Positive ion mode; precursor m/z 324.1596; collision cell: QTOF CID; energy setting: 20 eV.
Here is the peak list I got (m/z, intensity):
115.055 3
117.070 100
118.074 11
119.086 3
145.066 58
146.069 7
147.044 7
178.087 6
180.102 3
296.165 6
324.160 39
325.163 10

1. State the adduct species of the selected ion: [M+H]+
2. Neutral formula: C20H21NO3
3. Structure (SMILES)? CN(CC1COc2ccccc2O1)C(=O)C1(c2ccccc2)CC1
4. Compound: N-[(2,3-dihydro-1,4-benzodioxin-2-yl)methyl]-N-methyl-1-phenylcyclopropane-1-carboxamide
